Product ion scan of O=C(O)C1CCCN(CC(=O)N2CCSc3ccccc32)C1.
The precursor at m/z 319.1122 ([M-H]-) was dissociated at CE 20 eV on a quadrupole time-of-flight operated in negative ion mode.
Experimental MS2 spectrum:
124.0774=16% 140.0719=100% 150.0393=32%
168.0668=43% 319.1120=51%
